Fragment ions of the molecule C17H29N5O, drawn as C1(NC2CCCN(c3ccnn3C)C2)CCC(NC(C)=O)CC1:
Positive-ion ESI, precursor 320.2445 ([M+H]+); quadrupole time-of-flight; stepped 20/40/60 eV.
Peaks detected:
+++ > 30 % | 164.1187 [C9H14N3+] / 320.2450 [C17H30N5O+]
++ 5–30 % | 140.1077 [C8H14NO+] / 108.0564 [C5H6N3+] / 96.0566 [C4H6N3+]
+ ≤ 5 % | 110.0722 [C5H8N3+] / 136.0876 [C7H10N3+] / 81.0711 [C6H9+]
